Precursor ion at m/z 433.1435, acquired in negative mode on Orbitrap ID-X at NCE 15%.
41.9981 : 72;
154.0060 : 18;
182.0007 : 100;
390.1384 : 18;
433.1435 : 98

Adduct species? [M-H]-. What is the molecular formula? C21H24ClFN4O3. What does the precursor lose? CHNO (isocyanic acid) to 390.1384. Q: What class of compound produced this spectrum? Benzenoids > Benzene and substituted derivatives > N-phenylureas. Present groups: amide; tertiary amine; urea; benzene ring; piperazine; aryl fluoride; aryl chloride. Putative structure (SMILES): CC1CN(Cc2ccc(F)cc2)CCN1C(=O)COc1ccc(Cl)cc1NC(N)=O.
